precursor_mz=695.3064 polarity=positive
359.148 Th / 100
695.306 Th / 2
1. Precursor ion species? [2M+Na]+
2. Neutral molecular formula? C19H20N4O2
3. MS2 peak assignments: 359.148 C19H20N4NaO2+
4. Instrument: Bruker timsTOF Pro 2
5. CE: 20 eV
6. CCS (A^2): 240.9
